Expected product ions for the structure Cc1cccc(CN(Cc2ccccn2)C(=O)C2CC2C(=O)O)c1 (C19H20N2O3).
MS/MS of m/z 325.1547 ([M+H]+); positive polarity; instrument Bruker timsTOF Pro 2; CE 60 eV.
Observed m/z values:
major, over 30%: m/z 105.0709 [C8H9+]
moderate, 5 to 30%: m/z 77.0398 [C6H5+]; 79.0555 [C6H7+]; 103.0552 [C8H7+]
